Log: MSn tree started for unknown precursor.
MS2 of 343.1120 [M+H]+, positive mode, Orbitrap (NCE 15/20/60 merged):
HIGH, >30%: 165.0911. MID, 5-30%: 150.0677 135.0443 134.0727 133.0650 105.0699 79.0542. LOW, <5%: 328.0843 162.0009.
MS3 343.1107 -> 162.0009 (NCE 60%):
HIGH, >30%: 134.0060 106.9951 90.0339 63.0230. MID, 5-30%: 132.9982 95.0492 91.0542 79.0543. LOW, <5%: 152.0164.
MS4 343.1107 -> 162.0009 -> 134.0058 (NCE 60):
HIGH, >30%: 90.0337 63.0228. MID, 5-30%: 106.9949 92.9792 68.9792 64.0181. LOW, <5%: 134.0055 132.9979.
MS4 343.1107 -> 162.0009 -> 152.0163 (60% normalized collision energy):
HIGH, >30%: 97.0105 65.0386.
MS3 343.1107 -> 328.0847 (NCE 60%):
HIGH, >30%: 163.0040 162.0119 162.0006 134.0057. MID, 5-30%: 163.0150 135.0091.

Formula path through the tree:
C18H19N2O3S+ -(C10H15NO2)-> C8H4NOS+ -(CO)-> C7H4NS+
Question: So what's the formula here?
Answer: C18H18N2O3S
Question: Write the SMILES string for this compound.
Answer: COc1ccc(C(C)NC(=O)c2ccc3ncsc3c2)cc1OC
